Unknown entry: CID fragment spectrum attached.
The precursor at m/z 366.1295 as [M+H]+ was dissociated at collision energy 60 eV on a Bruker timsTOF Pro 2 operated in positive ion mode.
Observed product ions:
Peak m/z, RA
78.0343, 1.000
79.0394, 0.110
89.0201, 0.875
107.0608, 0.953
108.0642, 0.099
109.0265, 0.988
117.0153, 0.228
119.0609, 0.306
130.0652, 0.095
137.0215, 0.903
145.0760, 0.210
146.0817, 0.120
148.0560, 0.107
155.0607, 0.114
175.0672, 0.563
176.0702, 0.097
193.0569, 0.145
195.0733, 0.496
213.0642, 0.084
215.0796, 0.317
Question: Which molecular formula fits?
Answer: C15H14F3N7O
Question: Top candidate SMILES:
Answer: Cn1cc(-c2noc(C3(C(F)(F)F)CCN(c4ccccn4)C3)n2)nn1
